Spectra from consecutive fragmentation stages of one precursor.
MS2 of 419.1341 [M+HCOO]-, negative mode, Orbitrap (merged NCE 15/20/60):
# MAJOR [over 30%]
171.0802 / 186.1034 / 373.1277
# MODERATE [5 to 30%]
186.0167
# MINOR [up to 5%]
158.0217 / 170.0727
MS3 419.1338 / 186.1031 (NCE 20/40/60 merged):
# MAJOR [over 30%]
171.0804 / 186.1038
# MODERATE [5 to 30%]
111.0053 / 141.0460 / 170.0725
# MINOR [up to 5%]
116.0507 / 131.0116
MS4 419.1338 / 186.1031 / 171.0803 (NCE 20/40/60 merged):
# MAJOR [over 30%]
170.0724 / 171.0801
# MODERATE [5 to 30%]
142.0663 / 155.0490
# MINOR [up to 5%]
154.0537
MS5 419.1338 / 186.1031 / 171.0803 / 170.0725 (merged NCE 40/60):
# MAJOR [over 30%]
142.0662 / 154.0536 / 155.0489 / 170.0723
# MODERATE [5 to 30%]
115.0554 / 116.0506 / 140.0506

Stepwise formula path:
C20H18F3N4O3-, minus C9H6F3NO3 gives C11H12N3-, minus CH3 gives C10H9N3-, minus H gives C10H8N3-
Question: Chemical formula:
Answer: C19H17F3N4O
Question: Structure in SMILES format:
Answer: Cc1nn(C)c(NC(=O)NCc2cc(F)c(F)c(F)c2)c1-c1ccccc1
Question: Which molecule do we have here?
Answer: 3-(1,3-dimethyl-4-phenyl-1H-pyrazol-5-yl)-1-[(3,4,5-trifluorophenyl)methyl]urea
